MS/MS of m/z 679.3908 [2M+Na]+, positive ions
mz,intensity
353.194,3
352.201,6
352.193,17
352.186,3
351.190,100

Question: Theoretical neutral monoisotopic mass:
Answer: 328.2012
Question: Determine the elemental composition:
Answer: C17H24N6O
Question: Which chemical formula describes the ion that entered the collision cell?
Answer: C34H48N12NaO2+
Question: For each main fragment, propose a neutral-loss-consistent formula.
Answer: 351.190 C17H24N6NaO+
Question: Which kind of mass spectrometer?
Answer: Bruker timsTOF Pro 2
Question: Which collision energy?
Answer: 40 eV
Question: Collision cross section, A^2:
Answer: 256.0
